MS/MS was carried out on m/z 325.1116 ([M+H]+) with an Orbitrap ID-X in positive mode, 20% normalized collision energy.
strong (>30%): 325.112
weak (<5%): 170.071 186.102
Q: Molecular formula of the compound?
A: C17H16N4OS
Q: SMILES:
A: CC(=NNC(=O)Cc1cccs1)c1ccc(-n2ccnc2)cc1
